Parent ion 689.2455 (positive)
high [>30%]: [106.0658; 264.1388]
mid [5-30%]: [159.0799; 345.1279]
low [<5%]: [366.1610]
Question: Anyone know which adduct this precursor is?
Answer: [2M+H]+
Question: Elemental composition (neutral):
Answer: C18H20N2O3S
Question: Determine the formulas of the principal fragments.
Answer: 264.1388 C18H18NO+, 159.0799 C11H11O+, 106.0658 C7H8N+
Question: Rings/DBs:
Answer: 10
Question: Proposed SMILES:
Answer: N(C(=O)C1CC1c1cccc(C)c1)c1ccc(CS(N)(=O)=O)cc1
Question: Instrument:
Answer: Bruker timsTOF Pro 2
Question: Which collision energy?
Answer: 40 eV
Question: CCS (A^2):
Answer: 246.4
